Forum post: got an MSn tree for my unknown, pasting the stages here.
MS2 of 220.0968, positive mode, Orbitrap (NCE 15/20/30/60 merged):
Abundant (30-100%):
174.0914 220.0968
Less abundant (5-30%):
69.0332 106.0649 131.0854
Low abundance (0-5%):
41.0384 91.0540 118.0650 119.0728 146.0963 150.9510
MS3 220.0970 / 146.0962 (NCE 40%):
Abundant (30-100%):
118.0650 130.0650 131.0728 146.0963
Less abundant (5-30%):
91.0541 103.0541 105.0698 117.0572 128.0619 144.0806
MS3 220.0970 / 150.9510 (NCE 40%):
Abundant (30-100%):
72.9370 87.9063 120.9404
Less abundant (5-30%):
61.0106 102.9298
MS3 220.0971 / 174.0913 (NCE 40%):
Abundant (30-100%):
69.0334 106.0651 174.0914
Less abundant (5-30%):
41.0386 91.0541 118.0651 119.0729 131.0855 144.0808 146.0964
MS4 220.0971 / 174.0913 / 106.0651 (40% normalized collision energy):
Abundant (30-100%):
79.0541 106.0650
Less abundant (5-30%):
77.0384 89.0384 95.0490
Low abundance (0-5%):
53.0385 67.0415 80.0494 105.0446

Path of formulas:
C12H14NO3+, minus C2H2O3 gives C10H12N+
C12H14NO3+, minus CH2O2 gives C11H12NO+, minus C4H4O gives C7H8N+
1. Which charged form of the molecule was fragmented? [M+H]+
2. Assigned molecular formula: C12H13NO3
3. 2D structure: O=C(O)Cc1ccc(N2CCCC2=O)cc1
